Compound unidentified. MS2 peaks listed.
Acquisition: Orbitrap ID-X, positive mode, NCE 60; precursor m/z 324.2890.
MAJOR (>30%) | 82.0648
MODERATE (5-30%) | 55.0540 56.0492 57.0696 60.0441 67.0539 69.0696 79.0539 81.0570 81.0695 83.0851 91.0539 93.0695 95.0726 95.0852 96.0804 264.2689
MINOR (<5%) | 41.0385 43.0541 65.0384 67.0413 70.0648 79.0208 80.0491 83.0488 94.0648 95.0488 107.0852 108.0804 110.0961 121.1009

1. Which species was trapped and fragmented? [M+H-H2O]+
2. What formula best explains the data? C20H39NO3
3. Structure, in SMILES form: CCCCCCCCCCCCCC=CC(O)C(CO)NC(C)=O
4. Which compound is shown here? N-acetylsphingosine
